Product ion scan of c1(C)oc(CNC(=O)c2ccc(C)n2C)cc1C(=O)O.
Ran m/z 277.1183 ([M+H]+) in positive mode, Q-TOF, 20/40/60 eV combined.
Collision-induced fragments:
93.034   3
94.066   5
121.029   25
122.061   100
139.039   24
CCS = 229.9
